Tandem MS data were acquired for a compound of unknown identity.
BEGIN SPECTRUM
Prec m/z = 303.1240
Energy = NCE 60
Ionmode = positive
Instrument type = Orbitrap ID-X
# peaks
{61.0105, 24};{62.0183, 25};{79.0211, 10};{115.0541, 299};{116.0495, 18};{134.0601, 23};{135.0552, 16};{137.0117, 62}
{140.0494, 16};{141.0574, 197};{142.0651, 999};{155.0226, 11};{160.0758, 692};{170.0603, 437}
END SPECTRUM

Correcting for [M+H]+, the parent compound comes out at 303.1240 - 1.0073 = 302.1167 Da.
23 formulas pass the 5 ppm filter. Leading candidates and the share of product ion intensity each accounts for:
C18H14N4O -0.1 ppm, 95%
C8H12F2N10O +1.2 ppm, 96%
C15H15FN4O2 -3.9 ppm, 95%
C7H17ClF2N8O -4.9 ppm, 88%
Candidate C18H14N4O preferred (-0.1 ppm, RDBE 14); candidates such as C8H12F2N10O achieve the same coverage only with more heteroatom kinds.
With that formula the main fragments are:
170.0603 C11H8NO+, loss of C7H7N3
142.0651 C10H8N+, loss of C8H7N3O
141.0574 C10H7N+, loss of C8H8N3O
Fragment-to-structure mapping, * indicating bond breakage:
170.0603 *C(=O)c1cccc(-n2cccc2)c1
142.0651 *c1cccc(-n2cccc2)c1
141.0574 *c1cccc(-n2cccc2)c1
The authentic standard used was MKI-1, C18H14N4O, SMILES O=C(Nc1nc2ccccc2[nH]1)c1cccc(-n2cccc2)c1.
